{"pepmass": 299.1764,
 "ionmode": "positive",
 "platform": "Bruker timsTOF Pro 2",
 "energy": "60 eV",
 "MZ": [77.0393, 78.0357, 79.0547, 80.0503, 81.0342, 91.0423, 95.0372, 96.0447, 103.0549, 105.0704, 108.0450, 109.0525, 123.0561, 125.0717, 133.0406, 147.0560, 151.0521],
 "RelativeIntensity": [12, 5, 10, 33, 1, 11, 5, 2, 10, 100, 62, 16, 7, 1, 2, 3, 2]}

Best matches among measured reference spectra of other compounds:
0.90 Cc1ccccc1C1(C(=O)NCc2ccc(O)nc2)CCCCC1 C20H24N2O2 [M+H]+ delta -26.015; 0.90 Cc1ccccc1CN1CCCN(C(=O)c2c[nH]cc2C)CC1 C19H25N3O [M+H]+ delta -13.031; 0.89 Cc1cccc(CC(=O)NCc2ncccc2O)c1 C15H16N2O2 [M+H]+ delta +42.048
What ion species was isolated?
[M+H]+
Molecular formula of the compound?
C18H22N2O2
Molecular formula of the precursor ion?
C18H23N2O2+
Enter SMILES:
Cc1ccc(CC(=O)NCc2ccc(OC(C)C)nc2)cc1
